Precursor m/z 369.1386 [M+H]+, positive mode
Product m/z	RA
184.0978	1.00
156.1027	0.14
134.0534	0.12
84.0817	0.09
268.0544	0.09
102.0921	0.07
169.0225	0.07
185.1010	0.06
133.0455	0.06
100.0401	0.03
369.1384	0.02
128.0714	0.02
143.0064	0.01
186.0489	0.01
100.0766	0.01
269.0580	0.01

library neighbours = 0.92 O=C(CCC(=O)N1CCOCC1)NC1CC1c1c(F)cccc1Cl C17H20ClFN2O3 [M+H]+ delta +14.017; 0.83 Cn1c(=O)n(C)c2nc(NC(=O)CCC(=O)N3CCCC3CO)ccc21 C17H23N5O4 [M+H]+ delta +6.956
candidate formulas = C14H23F3N4S2 (-0.8 ppm), C11H22ClFN8OS (+0.9 ppm), C16H27ClFO4P (-1.7 ppm), C17H27Cl2FO3 (-2.2 ppm), C18H22ClFN2O3 (+2.8 ppm); 103 CHNOPSFCl formulas within 10 ppm
formula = C18H22ClFN2O3
fragments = 184.0978 C9H14NO3+; 156.1027 C8H14NO2+; 134.0534 C9H7F+
smiles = O=C(CCC(=O)N1CCC(O)CC1)NC1CC1c1c(F)cccc1Cl
instrument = Bruker timsTOF Pro 2
collision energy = stepped 20/40/60 eV
ccs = 193.5
